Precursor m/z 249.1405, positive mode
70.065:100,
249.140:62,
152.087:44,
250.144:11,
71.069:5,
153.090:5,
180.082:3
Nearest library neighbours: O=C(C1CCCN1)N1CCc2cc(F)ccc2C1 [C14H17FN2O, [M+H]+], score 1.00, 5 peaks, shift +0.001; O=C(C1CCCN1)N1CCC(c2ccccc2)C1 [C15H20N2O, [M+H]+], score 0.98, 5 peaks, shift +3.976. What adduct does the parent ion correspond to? [M+H]+. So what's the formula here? C14H17FN2O. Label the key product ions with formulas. 180.082 C10H11FNO+; 152.087 C9H11FN+; 70.065 C4H8N+. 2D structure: O=C(C1CCCN1)N1CCc2cccc(F)c2C1. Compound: 8-fluoro-2-(pyrrolidine-2-carbonyl)-1,2,3,4-tetrahydroisoquinoline. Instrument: Bruker timsTOF Pro 2. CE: 20 eV. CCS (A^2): 158.0.
